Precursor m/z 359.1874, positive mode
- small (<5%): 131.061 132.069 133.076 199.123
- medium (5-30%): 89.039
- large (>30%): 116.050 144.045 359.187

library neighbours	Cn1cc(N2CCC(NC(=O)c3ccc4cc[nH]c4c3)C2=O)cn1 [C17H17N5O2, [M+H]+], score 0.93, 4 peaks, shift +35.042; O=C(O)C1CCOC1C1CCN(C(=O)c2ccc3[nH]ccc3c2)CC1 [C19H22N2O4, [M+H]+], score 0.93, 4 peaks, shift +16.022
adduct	[M+H]+
formula	C22H22N4O
precursor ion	C22H23N4O+
smiles	C1CN(C(=O)c2ccc(C#N)cc2C)CCC1Cc1nc2ccccc2[nH]1
instrument	Bruker timsTOF Pro 2
collision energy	stepped 20/40/60 eV
ccs	192.3
